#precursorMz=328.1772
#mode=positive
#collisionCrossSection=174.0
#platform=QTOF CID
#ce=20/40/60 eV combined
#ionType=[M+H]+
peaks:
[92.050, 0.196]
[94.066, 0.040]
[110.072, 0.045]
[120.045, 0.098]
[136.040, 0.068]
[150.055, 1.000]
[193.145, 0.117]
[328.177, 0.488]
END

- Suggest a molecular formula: C17H21N5O2
- Present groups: amide; methoxy; pyridine; piperidine
- Best-matching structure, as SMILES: COc1nc(C)ccc1C(=O)N1CCC(Nc2cccnn2)CC1
